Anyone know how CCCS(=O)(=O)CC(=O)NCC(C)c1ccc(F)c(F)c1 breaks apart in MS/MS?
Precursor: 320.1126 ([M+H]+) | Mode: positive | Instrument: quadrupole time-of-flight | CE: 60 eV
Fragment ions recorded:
strong (> 30 %)	127.036 [C7H5F2+]
medium (5–30 %)	101.020 / 107.030 [C7H4F+]
